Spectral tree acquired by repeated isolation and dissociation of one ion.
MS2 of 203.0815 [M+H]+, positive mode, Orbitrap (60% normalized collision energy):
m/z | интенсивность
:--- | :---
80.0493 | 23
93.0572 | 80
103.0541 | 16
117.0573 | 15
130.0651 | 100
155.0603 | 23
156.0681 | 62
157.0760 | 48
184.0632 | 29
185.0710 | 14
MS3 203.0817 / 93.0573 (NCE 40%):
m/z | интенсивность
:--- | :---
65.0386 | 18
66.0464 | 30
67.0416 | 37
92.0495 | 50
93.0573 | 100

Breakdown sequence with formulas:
C11H11N2O2+, minus C5H4NO2 gives C6H7N+
- What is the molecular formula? C11H10N2O2
- Propose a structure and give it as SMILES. O=C(O)c1cccn1Cc1ccncc1
